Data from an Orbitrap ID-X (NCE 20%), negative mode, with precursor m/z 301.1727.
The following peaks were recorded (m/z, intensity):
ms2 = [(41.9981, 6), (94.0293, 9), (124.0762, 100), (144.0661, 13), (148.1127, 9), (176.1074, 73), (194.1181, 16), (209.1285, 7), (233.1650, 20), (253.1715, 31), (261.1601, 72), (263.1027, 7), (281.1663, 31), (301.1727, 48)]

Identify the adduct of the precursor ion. [M-H]-. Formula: C15H24F2N2O2. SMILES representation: CC(C)NC(=O)C1CCCC(NC(=O)C2C(C)C2(F)F)C1.
